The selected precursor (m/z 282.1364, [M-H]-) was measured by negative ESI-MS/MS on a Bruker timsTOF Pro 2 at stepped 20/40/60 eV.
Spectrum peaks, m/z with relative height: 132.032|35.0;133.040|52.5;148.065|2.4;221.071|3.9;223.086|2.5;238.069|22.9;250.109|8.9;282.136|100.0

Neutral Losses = CH4O (methanol) to 250.109
Formula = C15H17N5O
Smiles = CCC(Nc1ncnc2nc[nH]c12)c1ccccc1OC
Name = N-[1-(2-methoxyphenyl)propyl]-7H-purin-6-amine
